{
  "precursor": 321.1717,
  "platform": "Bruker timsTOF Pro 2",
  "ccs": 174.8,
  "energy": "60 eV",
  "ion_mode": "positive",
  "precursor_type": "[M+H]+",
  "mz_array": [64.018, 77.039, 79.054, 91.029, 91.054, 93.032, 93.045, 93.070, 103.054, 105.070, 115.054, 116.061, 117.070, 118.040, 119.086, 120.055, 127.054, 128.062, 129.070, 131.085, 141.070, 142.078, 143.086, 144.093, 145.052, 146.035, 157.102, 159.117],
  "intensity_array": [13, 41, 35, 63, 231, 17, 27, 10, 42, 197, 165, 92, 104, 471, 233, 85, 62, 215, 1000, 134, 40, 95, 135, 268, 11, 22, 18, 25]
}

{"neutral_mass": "320.1637", "formula": "C19H20N4O", "fragments": "144.093 C11H12+, 129.070 C10H9+, 119.086 C9H11+, 118.040 C6H4N3+, 91.054 C7H7+", "diagnostic_ions": "91.054 = benzyl/tropylium", "rdbe": "12", "smiles": "O=C(c1nccn2ccnc12)N1CCCC1c1cc(C)cc(C)c1"}
